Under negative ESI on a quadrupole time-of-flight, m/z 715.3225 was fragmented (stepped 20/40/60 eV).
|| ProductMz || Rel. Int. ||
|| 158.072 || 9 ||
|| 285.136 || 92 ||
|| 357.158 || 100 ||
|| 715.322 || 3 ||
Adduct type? [2M-H]-
Neutral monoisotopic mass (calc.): 358.1641
State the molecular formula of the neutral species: C18H22N4O4
What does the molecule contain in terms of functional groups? carboxylic acid, amide, benzene ring
What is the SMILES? Cc1cc(-n2cncn2)ccc1C(=O)N(CCC(=O)O)C1CCOCC1
Which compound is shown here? 3-{1-[2-methyl-4-(1H-1,2,4-triazol-1-yl)phenyl]-N-(oxan-4-yl)formamido}propanoic acid
